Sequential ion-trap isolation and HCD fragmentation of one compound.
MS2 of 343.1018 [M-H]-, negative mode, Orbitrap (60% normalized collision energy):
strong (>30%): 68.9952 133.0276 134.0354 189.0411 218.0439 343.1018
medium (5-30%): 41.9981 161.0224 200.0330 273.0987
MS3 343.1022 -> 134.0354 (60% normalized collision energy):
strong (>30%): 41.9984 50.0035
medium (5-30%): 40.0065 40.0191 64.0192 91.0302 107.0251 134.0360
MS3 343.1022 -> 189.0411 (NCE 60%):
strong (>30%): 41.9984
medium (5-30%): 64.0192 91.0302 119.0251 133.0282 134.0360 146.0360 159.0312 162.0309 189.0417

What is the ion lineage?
C14H14F3N4O3- -(C8H10F3NO2)-> C6H4N3O-
C14H14F3N4O3- -(C6H9F3O)-> C8H5N4O2-
FORMULA	C14H15F3N4O3
SMILES	c1(=O)[nH]c2cc(C(=O)N3CC(C(F)(F)F)OC(C)(C)C3)cnc2[nH]1
